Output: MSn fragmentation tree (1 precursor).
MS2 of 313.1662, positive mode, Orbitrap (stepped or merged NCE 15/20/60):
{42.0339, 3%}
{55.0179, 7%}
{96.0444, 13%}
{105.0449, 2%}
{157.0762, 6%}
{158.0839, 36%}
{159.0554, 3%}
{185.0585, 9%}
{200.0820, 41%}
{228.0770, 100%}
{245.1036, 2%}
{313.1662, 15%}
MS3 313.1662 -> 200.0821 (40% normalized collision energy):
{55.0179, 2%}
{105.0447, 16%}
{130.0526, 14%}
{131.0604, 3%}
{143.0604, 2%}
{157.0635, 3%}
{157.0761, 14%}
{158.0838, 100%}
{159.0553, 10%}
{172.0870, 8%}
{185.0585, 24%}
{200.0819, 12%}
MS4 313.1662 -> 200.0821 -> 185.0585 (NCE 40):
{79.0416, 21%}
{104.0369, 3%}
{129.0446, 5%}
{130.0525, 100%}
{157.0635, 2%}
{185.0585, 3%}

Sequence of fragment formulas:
C17H21N4O2+ -(C6H11NO)-> C11H10N3O+ -(CH3)-> C10H7N3O+
Fragmented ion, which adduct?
[M+H]+
Provide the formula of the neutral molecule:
C17H20N4O2
Elucidated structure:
Cc1nc(-c2cccnc2)[nH]c(=O)c1CC(=O)NC(C)C1CC1
